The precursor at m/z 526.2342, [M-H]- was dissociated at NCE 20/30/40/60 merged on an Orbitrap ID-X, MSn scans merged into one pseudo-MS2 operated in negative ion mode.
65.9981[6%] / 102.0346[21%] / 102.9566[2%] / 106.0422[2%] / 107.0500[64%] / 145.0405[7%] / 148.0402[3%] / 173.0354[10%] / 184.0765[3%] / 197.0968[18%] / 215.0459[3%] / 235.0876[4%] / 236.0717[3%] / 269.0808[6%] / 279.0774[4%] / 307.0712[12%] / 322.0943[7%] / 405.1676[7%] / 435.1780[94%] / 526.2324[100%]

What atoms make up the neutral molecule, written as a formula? C31H33N3O5. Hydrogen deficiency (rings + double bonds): 17. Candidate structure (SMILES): Cc1cc(C(O)=C2C(=O)C(=O)N(CCCN3CCOCC3)C2c2ccncc2)ccc1OCc1ccccc1.
